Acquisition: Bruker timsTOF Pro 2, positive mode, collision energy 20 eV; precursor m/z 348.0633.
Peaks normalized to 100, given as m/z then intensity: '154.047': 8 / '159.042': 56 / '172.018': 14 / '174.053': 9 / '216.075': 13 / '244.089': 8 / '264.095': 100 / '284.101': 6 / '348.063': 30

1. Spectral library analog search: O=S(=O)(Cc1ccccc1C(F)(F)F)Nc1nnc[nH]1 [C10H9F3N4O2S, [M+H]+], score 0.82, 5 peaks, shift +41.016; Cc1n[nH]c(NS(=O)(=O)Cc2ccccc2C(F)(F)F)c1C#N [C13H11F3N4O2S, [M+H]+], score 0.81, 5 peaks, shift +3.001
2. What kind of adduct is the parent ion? [M+H]+
3. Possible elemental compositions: C13H12F3N3O3S (+2.5 ppm), C10H11ClF5N5O (-3.5 ppm), C10H16F2NO8P (-6.2 ppm); 110 CHNOPSFCl formulas within 10 ppm
4. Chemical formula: C13H12F3N3O3S
5. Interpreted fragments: 159.042 C8H6F3+
6. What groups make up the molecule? sulfonamide, benzene ring, trifluoromethyl
7. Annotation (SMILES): O=S(=O)(Cc1ccccc1C(F)(F)F)Nc1noc(C2CC2)n1
8. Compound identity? N-(5-cyclopropyl-1,2,4-oxadiazol-3-yl)-1-[2-(trifluoromethyl)phenyl]methanesulfonamide
